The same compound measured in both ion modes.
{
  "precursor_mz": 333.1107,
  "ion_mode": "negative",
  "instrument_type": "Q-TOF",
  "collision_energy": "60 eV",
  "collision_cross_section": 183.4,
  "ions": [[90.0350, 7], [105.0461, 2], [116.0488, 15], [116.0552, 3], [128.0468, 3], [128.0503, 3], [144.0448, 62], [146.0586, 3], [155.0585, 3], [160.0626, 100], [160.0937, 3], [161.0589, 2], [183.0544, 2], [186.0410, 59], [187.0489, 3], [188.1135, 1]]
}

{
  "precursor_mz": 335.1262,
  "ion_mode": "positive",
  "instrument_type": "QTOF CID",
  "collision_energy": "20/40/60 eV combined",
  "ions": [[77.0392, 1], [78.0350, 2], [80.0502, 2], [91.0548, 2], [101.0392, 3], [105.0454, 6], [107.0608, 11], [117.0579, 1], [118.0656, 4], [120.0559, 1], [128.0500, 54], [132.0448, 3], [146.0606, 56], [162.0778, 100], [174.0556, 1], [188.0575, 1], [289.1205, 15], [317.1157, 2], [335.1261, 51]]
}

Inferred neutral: 334.1180 from 333.1107 as [M-H]-, 334.1189 from 335.1262 as [M+H]+
{"formula": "C17H14N6O2", "fragments": "from the [M+H]+ precursor, 289.1205 C16H13N6+; 162.0778 C7H8N5+; 146.0606 C9H8NO+; 128.0500 C9H6N+; 118.0656 C8H8N+", "smiles": "n1nc(-c2ccccn2)[nH]c1NC(=O)C1CC(=O)Nc2ccccc21"}
